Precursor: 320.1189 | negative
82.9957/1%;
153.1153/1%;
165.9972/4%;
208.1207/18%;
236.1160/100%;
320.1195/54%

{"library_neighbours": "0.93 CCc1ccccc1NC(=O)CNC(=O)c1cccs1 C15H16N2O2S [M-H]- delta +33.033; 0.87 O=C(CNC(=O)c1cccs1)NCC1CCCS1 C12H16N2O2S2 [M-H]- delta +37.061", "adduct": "[M-H]-", "formula": "C14H19N5O2S", "fragments": "236.1160 C10H14N5O2-, 208.1207 C9H14N5O-, 165.9972 C7H4NO2S-", "smiles": "CN(C)CCn1ccc(NC(=O)CNC(=O)c2cccs2)n1", "instrument": "Bruker timsTOF Pro 2", "collision_energy": "20 eV", "ccs": "185.4"}
